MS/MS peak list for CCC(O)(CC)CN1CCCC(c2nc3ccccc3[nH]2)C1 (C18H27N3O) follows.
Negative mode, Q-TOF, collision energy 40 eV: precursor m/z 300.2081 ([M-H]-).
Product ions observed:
m/z	abundance	Ion
130.0539	52	C8H6N2-
131.0612	66	C8H7N2-
143.0620	291	C9H7N2-
145.0761	37	C9H9N2-
171.0924	189	C11H11N2-
183.0909	39	C12H11N2-
185.1067	26	C12H13N2-
200.1190	346	C12H14N3-
212.1190	52	C13H14N3-
214.1352	999	C13H16N3-
300.2101	178	C18H26N3O-
